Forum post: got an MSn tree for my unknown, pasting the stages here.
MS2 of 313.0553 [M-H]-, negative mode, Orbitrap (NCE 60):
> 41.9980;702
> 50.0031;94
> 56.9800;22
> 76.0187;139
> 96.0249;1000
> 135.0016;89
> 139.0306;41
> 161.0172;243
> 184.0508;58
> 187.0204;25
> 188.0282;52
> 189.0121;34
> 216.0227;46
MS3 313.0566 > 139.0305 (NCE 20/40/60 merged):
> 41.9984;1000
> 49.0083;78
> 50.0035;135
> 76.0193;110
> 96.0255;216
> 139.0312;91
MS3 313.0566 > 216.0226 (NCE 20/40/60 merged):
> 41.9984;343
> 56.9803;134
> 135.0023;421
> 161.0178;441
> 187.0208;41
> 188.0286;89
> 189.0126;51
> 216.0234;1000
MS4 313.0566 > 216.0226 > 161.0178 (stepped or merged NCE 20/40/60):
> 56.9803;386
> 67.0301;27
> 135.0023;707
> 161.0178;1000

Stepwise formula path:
C15H10FN4OS- -(C5H4FN)-> C10H6N3OS- -(C2HNO)-> C8H5N2S-
Formula: C15H11FN4OS
Smiles: O=C(NCc1nccnc1-c1ccsc1)c1cncc(F)c1
